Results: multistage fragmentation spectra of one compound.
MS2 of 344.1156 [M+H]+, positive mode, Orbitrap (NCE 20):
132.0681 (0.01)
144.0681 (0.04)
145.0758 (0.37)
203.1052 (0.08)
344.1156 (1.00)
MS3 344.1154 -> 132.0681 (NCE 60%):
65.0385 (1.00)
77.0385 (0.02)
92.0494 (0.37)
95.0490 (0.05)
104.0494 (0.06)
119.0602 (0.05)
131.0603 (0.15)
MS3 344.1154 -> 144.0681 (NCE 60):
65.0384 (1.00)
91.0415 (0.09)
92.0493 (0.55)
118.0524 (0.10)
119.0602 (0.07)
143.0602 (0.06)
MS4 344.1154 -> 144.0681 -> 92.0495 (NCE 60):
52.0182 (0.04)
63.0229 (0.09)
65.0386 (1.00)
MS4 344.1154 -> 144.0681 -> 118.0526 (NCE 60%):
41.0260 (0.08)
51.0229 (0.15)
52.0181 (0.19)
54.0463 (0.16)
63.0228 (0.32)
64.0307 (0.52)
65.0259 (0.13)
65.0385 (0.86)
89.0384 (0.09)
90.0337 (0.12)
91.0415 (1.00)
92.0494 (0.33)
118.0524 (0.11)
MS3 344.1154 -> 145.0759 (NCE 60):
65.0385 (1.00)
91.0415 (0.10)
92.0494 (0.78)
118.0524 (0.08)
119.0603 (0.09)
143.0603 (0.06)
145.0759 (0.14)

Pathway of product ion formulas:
C18H19ClN3O2+ -(C10H11ClNO2)-> C8H8N2+
C18H19ClN3O2+ -(C9H11ClNO2)-> C9H8N2+ -(C2H2)-> C7H6N2+
C18H19ClN3O2+ -(C9H10ClNO2)-> C9H9N2+
- From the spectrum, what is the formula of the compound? C18H18ClN3O2
- Deduced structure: C(=O)(COc1ccc(Cl)cc1C)NCCc1nc2ccccc2[nH]1
